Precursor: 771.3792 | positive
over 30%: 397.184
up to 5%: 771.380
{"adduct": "[2M+Na]+", "formula": "C19H26N4O4", "instrument": "Bruker timsTOF Pro 2", "collision_energy": "20/40/60 eV combined", "ccs": "277.7"}
